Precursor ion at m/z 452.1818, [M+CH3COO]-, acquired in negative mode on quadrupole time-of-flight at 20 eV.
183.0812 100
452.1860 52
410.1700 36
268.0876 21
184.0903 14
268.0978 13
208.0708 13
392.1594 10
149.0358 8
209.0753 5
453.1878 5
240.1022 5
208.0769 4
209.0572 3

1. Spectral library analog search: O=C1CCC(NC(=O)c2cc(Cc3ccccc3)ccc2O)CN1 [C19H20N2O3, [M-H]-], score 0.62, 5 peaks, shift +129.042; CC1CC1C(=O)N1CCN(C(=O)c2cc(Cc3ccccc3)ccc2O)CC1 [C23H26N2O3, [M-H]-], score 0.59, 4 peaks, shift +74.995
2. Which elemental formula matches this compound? C22H23N3O4
3. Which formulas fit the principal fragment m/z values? 392.1594 C22H22N3O4-; 240.1022 C15H14NO2-; 209.0572 C9H9N2O4-; 208.0769 C14H10NO-; 208.0708 C9H10N3O3-; 183.0812 C13H11O-; 149.0358 C7H5N2O2-
4. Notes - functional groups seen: amide; alcohol; benzene ring; pyrrolidine
5. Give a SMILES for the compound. Cc1nnc(C2CC(O)CN2C(=O)COc2ccccc2Cc2ccccc2)o1
